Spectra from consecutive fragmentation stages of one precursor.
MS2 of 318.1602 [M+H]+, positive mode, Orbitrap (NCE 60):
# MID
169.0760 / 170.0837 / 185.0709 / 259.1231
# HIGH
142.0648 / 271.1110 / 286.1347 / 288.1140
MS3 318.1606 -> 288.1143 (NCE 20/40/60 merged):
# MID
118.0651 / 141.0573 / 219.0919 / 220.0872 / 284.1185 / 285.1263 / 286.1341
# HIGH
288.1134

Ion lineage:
C20H20N3O+ -(C2H6)-> C18H14N3O+
1. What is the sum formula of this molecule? C20H19N3O
2. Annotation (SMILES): COc1cc(=C2C=c3ccccc3=N2)[nH]c1=Cc1[nH]c(C)cc1C
3. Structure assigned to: Obatoclax
